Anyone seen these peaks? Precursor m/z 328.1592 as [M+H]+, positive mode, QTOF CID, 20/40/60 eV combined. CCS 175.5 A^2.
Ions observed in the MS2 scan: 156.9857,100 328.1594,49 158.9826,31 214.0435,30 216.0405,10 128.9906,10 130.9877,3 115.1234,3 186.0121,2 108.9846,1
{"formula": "C16H23ClFN3O", "smiles": "CCN1CCN(CCCNC(=O)c2ccc(F)cc2Cl)CC1", "name": "2-chloro-N-[3-(4-ethylpiperazin-1-yl)propyl]-4-fluorobenzamide"}
